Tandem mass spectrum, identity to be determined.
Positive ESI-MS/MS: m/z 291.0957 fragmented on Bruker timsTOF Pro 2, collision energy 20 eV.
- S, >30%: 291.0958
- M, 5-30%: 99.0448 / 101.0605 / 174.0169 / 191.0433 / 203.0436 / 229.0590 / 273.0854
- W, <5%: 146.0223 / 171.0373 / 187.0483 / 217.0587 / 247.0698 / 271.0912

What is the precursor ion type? [M+H]+. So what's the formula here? C12H13F3N2O3. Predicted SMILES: O=C(NCC1COCCO1)c1ncccc1C(F)(F)F.
